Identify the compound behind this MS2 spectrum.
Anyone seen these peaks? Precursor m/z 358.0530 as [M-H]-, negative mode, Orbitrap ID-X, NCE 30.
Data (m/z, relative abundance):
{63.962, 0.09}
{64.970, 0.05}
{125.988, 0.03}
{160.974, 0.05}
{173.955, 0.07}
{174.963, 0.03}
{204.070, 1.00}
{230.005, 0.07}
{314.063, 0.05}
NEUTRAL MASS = 359.0594
PRECURSOR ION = C15H17ClNO5S-
FRAGMENTS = 204.070 C8H14NO3S-; 173.955 C6H3ClO2S-; 63.962 O2S-
FORMULA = C15H18ClNO5S
RDBE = 7
GROUPS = carboxylic acid; sulfonamide; benzene ring; aryl chloride
SMILES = O=C(O)c1cc(Cl)cc(S(=O)(=O)N(CC2CCOC2)C2CC2)c1
